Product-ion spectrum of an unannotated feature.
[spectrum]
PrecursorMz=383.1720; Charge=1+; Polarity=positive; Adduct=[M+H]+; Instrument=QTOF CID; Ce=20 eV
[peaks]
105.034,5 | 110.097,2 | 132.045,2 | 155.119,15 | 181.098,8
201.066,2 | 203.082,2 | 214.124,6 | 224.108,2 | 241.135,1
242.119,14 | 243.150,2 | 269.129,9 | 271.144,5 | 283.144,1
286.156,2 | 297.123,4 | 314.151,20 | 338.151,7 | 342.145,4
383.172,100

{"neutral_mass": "382.1641", "formula": "C20H22N4O4", "rdbe": "12", "smiles": "Cc1noc(-c2ccccc2)c1NC(=O)N1CC(=O)NC(=O)C12CCCCC2"}
